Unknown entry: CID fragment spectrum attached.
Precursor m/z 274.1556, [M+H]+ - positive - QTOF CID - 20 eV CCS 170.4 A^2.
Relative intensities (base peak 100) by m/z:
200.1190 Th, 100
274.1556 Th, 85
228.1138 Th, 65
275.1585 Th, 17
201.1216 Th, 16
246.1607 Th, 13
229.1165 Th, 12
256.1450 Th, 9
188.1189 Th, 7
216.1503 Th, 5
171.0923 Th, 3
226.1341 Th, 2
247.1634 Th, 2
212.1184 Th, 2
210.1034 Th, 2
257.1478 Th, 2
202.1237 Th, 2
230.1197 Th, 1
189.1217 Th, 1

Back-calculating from [M+H]+, 274.1556 - 1.0073 yields a neutral mass of 273.1483 Da.
10 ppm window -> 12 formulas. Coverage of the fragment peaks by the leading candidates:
C7H21ClFN7O +1.1 ppm, 28%
C15H19N3O2 +2.2 ppm, 79%
C10H20ClN7 +5.3 ppm, 25%
C10H19F4N3O +7.0 ppm, 71%
C8H16FN9O +7.8 ppm, 37%
Flag: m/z 226.1341 has no C10H19F4N3O-derived formula; C15H19N3O2 gives C14H16N3+.
Consensus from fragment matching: C15H19N3O2 (+2.2 ppm error, RDBE 8).
Assigned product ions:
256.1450 C15H18N3O+, loss of water (H2O)
246.1607 C14H20N3O+, loss of carbon monoxide (CO)
228.1138 C13H14N3O+, loss of ethanol (C2H6O)
216.1503 C13H18N3+, loss of C2H2O2
200.1190 C12H14N3+, loss of C3H6O2
188.1189 C11H14N3+, loss of C4H6O2
171.0923 C11H11N2+, loss of C4H9NO2
Give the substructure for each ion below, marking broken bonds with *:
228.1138 *CC(=O)Nc1cc(-c2cccc(C)c2C)n[nH]1
188.1189 *Nc1cc(-c2cccc(C)c2C)n[nH]1
171.0923 *c1cc(-c2cccc(C)c2C)n[nH]1
Pretty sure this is c1ccc(-c2cc(NC(=O)COCC)[nH]n2)c(C)c1C - formula checks out as C15H19N3O2.
